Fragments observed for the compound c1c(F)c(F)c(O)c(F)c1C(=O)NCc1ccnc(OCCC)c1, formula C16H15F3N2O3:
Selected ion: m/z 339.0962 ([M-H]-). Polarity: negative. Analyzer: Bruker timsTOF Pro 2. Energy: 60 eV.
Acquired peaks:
x=127.0009 y=100.0
x=147.0066 y=70.1 "C6H2F3O-"
x=99.0051 y=36.9 "C5HF2-"
x=78.9993 y=35.1
x=145.9984 y=22.1 "C6HF3O-"
x=106.9941 y=18.6
x=97.9975 y=5.6 "C5F2-"
x=118.0033 y=5.2 "C5HF3-"
x=125.9924 y=5.1
x=220.0208 y=5.0
x=119.0250 y=3.6 "C6H3N2O-"
x=204.0260 y=3.1
x=154.0109 y=3.1 "C7H2F2NO-"
x=182.0067 y=2.9
x=129.0156 y=2.8 "C6H3F2O-"
x=172.0005 y=2.7 "C7HF3NO-"
Collision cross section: 185.2
